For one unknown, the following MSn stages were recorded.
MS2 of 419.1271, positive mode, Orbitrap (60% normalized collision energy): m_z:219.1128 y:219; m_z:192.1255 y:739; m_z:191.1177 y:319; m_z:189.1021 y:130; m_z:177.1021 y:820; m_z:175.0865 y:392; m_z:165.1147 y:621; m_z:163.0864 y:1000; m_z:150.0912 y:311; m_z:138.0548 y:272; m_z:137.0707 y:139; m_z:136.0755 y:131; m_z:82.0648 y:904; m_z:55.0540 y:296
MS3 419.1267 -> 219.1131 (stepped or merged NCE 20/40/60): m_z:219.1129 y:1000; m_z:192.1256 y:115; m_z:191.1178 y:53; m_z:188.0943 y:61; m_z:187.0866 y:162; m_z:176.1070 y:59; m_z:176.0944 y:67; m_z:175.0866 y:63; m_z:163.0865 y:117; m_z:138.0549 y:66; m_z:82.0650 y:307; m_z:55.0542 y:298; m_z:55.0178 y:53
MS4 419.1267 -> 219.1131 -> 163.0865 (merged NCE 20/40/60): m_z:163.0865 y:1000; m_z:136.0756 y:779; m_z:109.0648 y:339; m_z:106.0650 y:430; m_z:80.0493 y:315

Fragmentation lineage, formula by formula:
C20H23N2O6S+ -(C8H8O4S)-> C12H15N2O2+ -(C3H4O)-> C9H11N2O+
Adduct	[M+H]+
Formula	C20H22N2O6S
Smiles	COc1cc(NS(=O)(=O)c2ccc3c(c2)OCCO3)ccc1N1CCCCC1=O
